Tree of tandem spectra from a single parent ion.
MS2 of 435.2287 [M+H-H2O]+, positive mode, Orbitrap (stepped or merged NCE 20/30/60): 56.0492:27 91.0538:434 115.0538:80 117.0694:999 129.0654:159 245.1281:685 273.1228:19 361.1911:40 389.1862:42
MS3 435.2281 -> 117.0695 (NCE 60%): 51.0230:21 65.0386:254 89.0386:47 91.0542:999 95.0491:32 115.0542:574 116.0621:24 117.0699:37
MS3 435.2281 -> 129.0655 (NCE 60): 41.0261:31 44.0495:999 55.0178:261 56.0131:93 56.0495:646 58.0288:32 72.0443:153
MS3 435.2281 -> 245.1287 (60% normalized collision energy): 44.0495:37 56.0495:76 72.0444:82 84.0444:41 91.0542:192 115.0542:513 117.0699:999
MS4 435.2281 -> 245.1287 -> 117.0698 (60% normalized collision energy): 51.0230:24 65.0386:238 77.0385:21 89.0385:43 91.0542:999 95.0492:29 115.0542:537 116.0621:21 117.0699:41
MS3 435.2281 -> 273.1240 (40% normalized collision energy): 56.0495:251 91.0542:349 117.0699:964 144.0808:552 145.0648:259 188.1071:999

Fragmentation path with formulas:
C26H31N2O4+ -(C17H22N2O4)-> C9H9+
C26H31N2O4+ -(C21H22O2)-> C5H9N2O2+
C26H31N2O4+ -(C12H14O2)-> C14H17N2O2+ -(C5H8N2O2)-> C9H9+
C26H31N2O4+ -(C11H14O)-> C15H17N2O3+
Elemental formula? C26H32N2O5. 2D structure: c12ccccc1CC(N(CC(=O)O)C(=O)C(C)NC(CCc1ccccc1)C(=O)OCC)C2. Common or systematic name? Delapril.
